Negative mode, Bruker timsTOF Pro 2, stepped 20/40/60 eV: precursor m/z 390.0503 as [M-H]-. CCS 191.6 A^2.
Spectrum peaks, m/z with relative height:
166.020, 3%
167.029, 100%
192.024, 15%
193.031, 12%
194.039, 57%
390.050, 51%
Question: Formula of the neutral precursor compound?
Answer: C16H14FN5O2S2
Question: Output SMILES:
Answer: Cc1nc(SCc2nnc(C(=O)Nc3ccc(F)cc3)s2)nc(O)c1C
